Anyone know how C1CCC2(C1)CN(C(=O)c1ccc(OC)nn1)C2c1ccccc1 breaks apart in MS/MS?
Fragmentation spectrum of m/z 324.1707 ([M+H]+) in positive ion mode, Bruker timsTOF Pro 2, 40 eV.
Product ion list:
strong (> 30 %): 109.040 [C5H5N2O+], 137.035 [C6H5N2O2+], 166.062 [C7H8N3O2+]
medium (5–30 %): 91.055 [C7H7+], 129.070 [C10H9+]
weak (≤ 5 %): 81.045 [C4H5N2+], 82.029, 117.071 [C9H9+], 128.063 [C10H8+], 143.086 [C11H11+], 155.046, 171.117 [C13H15+]
Ion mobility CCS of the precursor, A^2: 177.9
